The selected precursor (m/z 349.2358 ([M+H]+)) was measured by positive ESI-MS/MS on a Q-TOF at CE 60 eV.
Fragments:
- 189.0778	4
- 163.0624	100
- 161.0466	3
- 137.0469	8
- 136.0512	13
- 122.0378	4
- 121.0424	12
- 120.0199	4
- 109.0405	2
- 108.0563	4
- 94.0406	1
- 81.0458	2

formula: C17H28N6O2
smiles: N1(c2ncc(NC(=O)N3CCCC(CCO)CC3)cn2)CCNCC1
